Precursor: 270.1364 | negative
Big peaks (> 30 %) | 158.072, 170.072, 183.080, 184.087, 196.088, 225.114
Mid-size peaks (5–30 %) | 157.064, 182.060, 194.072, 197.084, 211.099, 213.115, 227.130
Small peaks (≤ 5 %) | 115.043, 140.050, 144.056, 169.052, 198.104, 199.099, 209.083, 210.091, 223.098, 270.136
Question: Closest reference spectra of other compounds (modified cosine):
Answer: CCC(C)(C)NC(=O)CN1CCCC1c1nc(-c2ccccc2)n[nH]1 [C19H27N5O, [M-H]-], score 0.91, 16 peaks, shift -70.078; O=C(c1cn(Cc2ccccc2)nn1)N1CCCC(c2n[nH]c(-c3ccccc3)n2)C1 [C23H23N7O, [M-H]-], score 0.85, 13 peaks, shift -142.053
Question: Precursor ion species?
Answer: [M-H]-
Question: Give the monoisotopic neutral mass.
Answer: 271.1433
Question: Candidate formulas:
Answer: C14H17N5O (+1.4 ppm), C11H18FN5O2 (-2.9 ppm), C14H25NS2 (+3.1 ppm), C9H23FN3O3P (-9.0 ppm); 14 CHNOPSFCl formulas within 10 ppm
Question: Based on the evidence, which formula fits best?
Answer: C14H17N5O
Question: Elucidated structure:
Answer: NC(=O)CN1CCCC1c1nc(-c2ccccc2)n[nH]1
Question: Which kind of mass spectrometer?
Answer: Bruker timsTOF Pro 2
Question: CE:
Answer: 40 eV
Question: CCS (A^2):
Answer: 167.4
